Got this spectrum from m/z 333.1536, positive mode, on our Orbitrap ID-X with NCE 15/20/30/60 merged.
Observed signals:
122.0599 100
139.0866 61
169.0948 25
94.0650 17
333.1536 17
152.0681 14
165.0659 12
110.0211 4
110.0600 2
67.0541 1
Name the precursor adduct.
[M+H]+
Formulas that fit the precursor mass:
C14H19F3N4O2 (+0.9 ppm), C18H27Cl2F (-3.2 ppm), C10H21N8O3P (-3.3 ppm); 25 CHNOPSFCl formulas within 5 ppm
Q: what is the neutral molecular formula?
C14H19F3N4O2
Can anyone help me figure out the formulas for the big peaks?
169.0948 C6H12F3N2+; 139.0866 C7H11N2O+; 122.0599 C7H8NO+
Any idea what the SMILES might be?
Cc1c[nH]c(=O)c(CNC(=O)NC2CCN(CC(F)(F)F)C2)c1
